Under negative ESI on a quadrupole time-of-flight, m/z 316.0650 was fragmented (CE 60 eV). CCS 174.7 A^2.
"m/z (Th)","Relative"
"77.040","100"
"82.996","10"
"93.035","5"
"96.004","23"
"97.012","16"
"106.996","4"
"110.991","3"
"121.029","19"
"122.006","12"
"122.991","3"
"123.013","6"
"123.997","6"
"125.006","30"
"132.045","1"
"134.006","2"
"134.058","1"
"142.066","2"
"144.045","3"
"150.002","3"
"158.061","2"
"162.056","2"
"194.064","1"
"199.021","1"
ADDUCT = [M-H]-
FORMULA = C16H15NO4S
SMILES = O=C(O)c1cccc(C(=O)N2CCOC(c3ccsc3)C2)c1
NAME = 3-[2-(thiophen-3-yl)morpholine-4-carbonyl]benzoic acid
